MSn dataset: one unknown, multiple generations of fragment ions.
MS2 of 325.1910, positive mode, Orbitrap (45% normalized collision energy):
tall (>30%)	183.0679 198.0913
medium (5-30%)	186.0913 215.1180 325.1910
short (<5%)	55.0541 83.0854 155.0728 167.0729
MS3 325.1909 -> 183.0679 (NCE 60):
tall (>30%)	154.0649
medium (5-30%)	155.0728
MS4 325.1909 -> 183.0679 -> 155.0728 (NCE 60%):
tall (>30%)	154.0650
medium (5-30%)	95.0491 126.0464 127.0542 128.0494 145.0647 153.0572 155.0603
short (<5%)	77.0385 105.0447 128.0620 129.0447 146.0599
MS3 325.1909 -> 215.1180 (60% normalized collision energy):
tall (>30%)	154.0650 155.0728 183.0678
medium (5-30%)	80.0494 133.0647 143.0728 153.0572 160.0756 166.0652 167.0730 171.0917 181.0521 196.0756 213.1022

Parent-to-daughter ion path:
C20H25N2O2+ -(C8H16NO)-> C12H9NO+ -(CO)-> C11H9N+
C20H25N2O2+ -(C7H10O)-> C13H15N2O+
Adduct: [M+H]+
Formula: C20H24N2O2
Smiles: COc1ccc(-c2ncccc2CNC(=O)CC2CCCC2)cc1
Name: 2-CYCLOPENTYL-N-{[2-(4-METHOXYPHENYL)PYRIDIN-3-YL]METHYL}ACETAMIDE
